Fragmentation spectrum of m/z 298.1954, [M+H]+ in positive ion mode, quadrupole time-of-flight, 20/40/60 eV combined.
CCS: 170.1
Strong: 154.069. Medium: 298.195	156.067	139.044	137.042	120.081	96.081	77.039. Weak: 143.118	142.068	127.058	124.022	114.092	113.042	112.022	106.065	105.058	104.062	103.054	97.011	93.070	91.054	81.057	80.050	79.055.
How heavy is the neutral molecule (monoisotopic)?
297.1875
Write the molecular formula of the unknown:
C15H27N3OS
RDB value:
4
Key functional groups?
secondary amine, tertiary amine, morpholine, thiazole
Structure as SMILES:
CCN1CCOC(CNCc2cnc(C(C)(C)C)s2)C1
